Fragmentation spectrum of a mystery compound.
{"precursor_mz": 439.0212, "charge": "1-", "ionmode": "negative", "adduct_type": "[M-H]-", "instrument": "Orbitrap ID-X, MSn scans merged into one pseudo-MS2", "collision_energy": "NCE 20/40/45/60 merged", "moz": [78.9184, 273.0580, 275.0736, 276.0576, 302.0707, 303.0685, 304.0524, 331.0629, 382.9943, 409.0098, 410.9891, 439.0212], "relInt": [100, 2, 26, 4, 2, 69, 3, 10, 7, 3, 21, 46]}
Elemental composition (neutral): C20H14BrFN4O2. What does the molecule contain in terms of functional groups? aniline nitrogen; benzene ring; imidazole; aryl fluoride; aryl bromide. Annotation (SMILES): Fc1ccc(-c2nc3cnc(Br)cn3c2Nc2ccc3c(c2)OCCO3)cc1.
